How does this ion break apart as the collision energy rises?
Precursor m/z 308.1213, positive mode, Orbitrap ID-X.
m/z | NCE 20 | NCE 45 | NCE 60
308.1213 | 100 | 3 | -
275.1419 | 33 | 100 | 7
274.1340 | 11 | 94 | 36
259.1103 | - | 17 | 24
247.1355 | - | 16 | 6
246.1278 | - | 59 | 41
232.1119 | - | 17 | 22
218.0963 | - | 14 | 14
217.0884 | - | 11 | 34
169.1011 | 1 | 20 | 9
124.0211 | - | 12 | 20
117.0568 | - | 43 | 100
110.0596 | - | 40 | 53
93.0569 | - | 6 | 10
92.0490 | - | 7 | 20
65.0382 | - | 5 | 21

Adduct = [M+H]+
Fragments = 124.0211 C6H6NS+, 93.0569 C6H7N+, 92.0490 C6H6N+
Formula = C18H17N3S
Smiles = CCc1ccc(-c2ccc(SCc3ccccn3)nn2)cc1
